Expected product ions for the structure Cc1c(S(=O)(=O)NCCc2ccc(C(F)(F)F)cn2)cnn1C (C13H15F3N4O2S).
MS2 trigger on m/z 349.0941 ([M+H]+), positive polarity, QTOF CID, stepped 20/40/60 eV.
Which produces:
[95.0611,43]
[97.0771,944] <C5H9N2+>
[111.0562,60]
[146.0218,41] <C6H3F3N+>
[159.0231,544]
[160.0380,41] <C7H5F3N+>
[161.0454,101]
[162.0533,76] <C7H7F3N+>
[174.0535,362] <C8H7F3N+>
[187.0491,52]
[189.0645,218] <C8H8F3N2+>
[253.0260,1000] <C8H8F3N2O2S+>
[349.0946,232] <C13H16F3N4O2S+>
CCS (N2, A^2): 174.3
